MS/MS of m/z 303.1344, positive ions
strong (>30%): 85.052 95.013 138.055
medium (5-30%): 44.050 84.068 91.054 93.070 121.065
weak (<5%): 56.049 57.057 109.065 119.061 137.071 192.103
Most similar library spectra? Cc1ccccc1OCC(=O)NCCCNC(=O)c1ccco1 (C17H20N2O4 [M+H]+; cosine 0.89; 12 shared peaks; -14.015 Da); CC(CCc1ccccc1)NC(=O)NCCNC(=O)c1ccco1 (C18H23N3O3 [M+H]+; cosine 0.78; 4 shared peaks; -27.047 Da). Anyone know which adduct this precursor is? [M+H]+. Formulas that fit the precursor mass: C9H24ClN4O3P (-1.1 ppm), C16H18N2O4 (+1.5 ppm), C17H14N6 (-2.9 ppm), C13H25ClF2OS (-3.8 ppm), C12H22F3O3P (+4.2 ppm); 21 CHNOPSFCl formulas within 5 ppm. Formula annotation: C16H18N2O4. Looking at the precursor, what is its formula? C16H19N2O4+. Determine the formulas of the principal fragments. 138.055 C7H8NO2+; 95.013 C5H3O2+; 85.052 C4H7NO+. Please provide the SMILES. Cc1ccc(OCC(=O)NCCNC(=O)c2ccco2)cc1. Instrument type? Orbitrap ID-X. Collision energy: 60% (normalized).
